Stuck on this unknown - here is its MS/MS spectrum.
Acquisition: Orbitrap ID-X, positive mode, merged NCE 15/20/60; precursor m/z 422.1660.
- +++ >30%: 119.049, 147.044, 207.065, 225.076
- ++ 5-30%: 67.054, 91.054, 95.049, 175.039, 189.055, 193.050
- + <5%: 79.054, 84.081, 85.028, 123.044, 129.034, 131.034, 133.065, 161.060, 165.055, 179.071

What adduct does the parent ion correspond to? [M+NH4]+
Write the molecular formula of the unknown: C17H24O11
Assigned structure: COC(=O)C1=COC(OC2OC(CO)C(O)C(O)C2O)C2C(CO)=CC(O)C12
So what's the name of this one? Deacetylasperulosidic acid methyl ester
